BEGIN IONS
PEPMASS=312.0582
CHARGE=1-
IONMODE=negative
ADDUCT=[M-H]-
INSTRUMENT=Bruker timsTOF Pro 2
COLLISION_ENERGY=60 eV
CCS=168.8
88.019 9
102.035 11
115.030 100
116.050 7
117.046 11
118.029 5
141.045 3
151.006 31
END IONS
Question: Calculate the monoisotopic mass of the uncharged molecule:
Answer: 313.0652
Question: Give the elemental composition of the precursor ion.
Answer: C13H15ClN3O2S-
Question: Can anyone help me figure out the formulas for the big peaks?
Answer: 102.035 C7H4N-
Question: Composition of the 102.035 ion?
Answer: C7H4N-
Question: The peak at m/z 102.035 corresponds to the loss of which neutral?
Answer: C6H11ClN2O2S
Question: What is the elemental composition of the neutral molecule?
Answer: C13H16ClN3O2S
Question: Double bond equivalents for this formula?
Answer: 7
Question: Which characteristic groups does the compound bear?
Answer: secondary amine, nitrile, sulfonamide, benzene ring, pyrrolidine, aryl chloride
Question: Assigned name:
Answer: 2-chloro-4-cyano-N-{2-[(2R)-pyrrolidin-2-yl]ethyl}benzene-1-sulfonamide
Question: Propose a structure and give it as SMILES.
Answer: N#Cc1ccc(S(=O)(=O)NCCC2CCCN2)c(Cl)c1
